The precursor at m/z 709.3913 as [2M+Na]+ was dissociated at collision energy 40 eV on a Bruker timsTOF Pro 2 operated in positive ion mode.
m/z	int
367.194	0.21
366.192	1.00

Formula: C18H25N5O2
